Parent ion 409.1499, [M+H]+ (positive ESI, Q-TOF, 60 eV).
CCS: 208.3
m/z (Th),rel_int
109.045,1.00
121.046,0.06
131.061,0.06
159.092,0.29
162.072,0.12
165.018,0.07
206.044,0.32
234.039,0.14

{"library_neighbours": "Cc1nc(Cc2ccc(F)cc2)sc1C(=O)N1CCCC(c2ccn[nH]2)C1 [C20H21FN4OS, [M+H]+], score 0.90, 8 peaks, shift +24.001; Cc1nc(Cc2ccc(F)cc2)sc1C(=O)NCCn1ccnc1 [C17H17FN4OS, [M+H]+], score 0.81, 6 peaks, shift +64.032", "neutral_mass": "408.1420", "formula": "C22H21FN4OS", "rdbe": "14", "groups": "amide; benzene ring; imidazole; thiazole; aryl fluoride", "smiles": "c1(Cc2ccc(F)cc2)nc(C)c(C(=O)NCCCc2nc3ccccc3[nH]2)s1"}
